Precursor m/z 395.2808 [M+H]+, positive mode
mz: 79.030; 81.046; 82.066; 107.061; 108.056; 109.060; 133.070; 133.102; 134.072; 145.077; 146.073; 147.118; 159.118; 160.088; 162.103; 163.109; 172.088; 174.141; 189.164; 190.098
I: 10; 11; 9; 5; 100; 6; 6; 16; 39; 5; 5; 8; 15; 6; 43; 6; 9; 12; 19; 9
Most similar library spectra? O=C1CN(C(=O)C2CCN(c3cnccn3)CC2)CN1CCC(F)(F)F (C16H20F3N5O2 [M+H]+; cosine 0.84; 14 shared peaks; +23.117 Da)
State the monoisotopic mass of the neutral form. 394.2733
Which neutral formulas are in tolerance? C24H34N4O (+0.7 ppm), C24H42S2 (+1.9 ppm), C21H40F2O2S (+4.6 ppm), C24H39FOS (+7.5 ppm), C21H38N4OS (-7.9 ppm); 27 CHNOPSFCl formulas within 10 ppm
Candidate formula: C24H34N4O
Assigned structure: Cc1cc(C(C)(C)C)cc(C)c1CCNC(=O)C1CCN(c2cnccn2)CC1
Instrument: Bruker timsTOF Pro 2
CE: 60 eV
Collision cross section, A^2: 191.9
